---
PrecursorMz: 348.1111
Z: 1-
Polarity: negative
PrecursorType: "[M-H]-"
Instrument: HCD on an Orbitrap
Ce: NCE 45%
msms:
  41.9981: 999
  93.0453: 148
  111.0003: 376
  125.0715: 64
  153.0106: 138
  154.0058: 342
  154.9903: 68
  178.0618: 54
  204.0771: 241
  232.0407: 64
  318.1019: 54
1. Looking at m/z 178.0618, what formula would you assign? C8H8N3O2-
2. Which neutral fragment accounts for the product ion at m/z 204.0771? C7H9ClO
3. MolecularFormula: C17H20ClN3O3
4. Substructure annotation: amide; methoxy; benzene ring; pyrazole; aryl chloride
5. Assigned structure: COCCn1cc(C2OCCC2NC(=O)c2ccc(Cl)cc2)cn1
